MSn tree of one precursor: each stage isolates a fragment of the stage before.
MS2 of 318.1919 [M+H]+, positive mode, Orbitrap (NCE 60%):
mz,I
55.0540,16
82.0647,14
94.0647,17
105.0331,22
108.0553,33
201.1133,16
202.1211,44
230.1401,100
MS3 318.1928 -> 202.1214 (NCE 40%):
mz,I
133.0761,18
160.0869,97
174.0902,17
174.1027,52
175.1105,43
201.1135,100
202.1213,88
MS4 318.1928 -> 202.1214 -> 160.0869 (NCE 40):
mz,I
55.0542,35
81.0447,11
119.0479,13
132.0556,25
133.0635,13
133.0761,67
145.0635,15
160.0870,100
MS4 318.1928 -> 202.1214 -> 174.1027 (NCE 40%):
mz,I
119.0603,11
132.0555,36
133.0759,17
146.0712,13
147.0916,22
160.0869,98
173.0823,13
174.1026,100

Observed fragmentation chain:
C16H24N5O2+ -(C5H10NO2)-> C11H14N4+ -(C2H4N)-> C9H10N3+
C16H24N5O2+ -(C5H10NO2)-> C11H14N4+ -(CH2N)-> C10H12N3+
Determine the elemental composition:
C16H23N5O2
Assigned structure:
CC(C)OCC(=O)Nc1c(-c2cnn(C)c2)nc2n1CCCC2
